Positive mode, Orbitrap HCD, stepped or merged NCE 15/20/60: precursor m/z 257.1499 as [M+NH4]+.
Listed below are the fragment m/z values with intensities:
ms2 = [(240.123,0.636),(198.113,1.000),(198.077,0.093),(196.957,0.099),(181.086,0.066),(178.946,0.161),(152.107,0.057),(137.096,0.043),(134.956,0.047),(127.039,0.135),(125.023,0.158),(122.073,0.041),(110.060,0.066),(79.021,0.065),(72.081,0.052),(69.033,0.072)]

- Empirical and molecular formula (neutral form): C12H17NO4
- Translate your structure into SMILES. COc1cc(C(NC(C)=O)C(C)C)oc(=O)c1
- Which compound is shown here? Campyrone C
